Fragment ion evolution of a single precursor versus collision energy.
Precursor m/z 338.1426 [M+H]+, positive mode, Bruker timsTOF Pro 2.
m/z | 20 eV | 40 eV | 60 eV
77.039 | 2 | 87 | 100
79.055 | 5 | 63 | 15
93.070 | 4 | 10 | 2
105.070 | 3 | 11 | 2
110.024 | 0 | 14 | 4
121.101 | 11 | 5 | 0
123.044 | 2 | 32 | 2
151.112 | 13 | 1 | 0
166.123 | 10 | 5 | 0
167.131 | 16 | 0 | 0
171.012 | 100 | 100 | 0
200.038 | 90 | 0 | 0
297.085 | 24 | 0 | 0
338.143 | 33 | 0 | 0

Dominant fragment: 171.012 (C7H7O3S+) at low energy, 77.039 (C6H5+) at high energy.
Fragments: 200.038 C8H10NO3S+, 171.012 C7H7O3S+, 167.131 C10H17NO+, 151.112 C10H15O+, 121.101 C9H13+, 105.070 C8H9+, 93.070 C7H9+, 79.055 C6H7+
Formula: C17H23NO4S
Smiles: c1ccc(S(=O)(=O)N2CC3(CCOCC3)C2C2CC2)c(OC)c1
